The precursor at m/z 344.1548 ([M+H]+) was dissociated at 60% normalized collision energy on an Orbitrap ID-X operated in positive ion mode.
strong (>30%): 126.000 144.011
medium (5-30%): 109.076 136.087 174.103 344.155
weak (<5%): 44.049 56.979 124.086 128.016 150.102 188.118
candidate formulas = C18H27Cl2NO (+1.6 ppm), C17H21N5OS (+2.5 ppm), C13H26FNO6S (+3.0 ppm), C15H23FN3O3P (+4.1 ppm), C13H21N5O6 (-4.8 ppm); 24 CHNOPSFCl formulas within 5 ppm
formula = C17H21N5OS
name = 4,5-dimethyl-6-[5-(2-methyl-1,3-thiazole-4-carbonyl)-octahydropyrrolo[3,4-c]pyrrol-2-yl]pyrimidine
smiles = Cc1nc(C(=O)N2CC3CN(c4ncnc(C)c4C)CC3C2)cs1
